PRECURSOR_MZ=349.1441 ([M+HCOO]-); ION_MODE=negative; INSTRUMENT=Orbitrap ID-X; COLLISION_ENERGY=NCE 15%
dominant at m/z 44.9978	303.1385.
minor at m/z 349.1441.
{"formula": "C13H24N2O4S", "smiles": "CC1CC(C(=O)NC2CCCN(S(C)(=O)=O)C2)CCO1"}
